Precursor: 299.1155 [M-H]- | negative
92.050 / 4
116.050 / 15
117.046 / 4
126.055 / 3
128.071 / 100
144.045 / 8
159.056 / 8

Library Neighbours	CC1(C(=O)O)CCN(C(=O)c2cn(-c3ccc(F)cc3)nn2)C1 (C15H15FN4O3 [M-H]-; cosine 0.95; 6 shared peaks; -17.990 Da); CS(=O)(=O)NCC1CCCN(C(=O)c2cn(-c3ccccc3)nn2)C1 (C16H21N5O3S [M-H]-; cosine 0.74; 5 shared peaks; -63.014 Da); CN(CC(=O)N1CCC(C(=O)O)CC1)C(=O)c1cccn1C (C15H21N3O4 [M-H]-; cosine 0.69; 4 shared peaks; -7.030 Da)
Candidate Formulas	C15H16N4O3 (+1.8 ppm), C12H17FN4O4 (-2.0 ppm), C10H22FN2O5P (-7.5 ppm), C12H26ClO4P (-9.8 ppm); 37 CHNOPSFCl formulas within 10 ppm
Formula	C15H16N4O3
Fragments	128.071 C6H10NO2-; 126.055 C6H8NO2-; 92.050 C6H6N-
Rdbe	10
Smiles	c1(-n2cc(C(=O)N3CCC(C)(C(=O)O)C3)nn2)ccccc1
Instrument	Bruker timsTOF Pro 2
Collision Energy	40 eV
